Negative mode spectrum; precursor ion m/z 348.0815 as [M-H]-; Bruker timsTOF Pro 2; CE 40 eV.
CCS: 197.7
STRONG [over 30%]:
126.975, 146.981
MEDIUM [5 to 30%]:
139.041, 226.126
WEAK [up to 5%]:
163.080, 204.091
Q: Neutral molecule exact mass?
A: 349.0892
Q: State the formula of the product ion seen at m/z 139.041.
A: C7H7O3-
Q: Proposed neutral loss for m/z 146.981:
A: C9H15NO4
Q: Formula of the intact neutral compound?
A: C15H18ClF2NO4
Q: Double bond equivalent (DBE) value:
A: 6
Q: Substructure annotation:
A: amide; alcohol; benzene ring; aryl fluoride; aryl chloride
Q: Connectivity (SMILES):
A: O=C(NCC1(OCCO)CCOCC1)c1cc(F)c(Cl)cc1F
